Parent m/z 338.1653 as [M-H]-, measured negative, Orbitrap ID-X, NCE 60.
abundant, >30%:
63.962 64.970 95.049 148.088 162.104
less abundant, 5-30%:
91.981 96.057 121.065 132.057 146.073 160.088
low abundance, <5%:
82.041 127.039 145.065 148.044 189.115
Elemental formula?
C15H25N5O2S
Any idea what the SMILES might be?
Cc1nc(C2CN(S(=O)(=O)N3CCCCC3)CC2C2CC2)n[nH]1
